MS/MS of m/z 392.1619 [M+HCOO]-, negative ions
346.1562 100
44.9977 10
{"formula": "C21H21N3O2", "fragments": "346.1562 C21H20N3O2-", "smiles": "c1ccc(C(=O)NCCCNC(=O)c2ccc(C)nc2)c2ccccc12", "instrument": "Orbitrap ID-X", "collision_energy": "NCE 20"}
